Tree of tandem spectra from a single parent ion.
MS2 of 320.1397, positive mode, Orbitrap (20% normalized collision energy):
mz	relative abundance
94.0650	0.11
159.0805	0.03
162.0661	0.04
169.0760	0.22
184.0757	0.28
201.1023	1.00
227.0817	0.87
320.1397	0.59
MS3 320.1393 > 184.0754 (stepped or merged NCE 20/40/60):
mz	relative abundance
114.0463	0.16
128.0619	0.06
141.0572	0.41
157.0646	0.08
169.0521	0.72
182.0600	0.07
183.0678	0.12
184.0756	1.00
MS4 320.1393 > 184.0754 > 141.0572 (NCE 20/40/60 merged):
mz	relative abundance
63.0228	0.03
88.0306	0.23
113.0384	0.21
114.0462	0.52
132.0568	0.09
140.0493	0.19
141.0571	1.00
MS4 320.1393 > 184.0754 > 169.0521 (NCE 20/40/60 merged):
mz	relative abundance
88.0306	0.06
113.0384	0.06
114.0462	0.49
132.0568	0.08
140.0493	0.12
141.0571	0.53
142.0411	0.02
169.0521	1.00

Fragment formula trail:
C19H18N3O2+ -(C7H8N2O)-> C12H10NO+ -(C2H3O)-> C10H7N+
C19H18N3O2+ -(C7H8N2O)-> C12H10NO+ -(CH3)-> C11H7NO+
adduct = [M+H]+
formula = C19H17N3O2
smiles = COc1ccc2ccccc2c1C=NNC(=O)Nc1ccccc1
